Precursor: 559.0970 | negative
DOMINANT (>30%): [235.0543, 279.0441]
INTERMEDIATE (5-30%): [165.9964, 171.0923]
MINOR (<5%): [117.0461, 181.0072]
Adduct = [2M-H]-
Formula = C12H12N2O4S
Precursor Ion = C24H23N4O8S2-
Groups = carboxylic acid; nitrile; sulfonamide; benzene ring; pyrrolidine
Smiles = N#Cc1ccc(S(=O)(=O)N2CCC(C(=O)O)C2)cc1
Instrument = Bruker timsTOF Pro 2
Collision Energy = stepped 20/40/60 eV
Ccs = 212.6
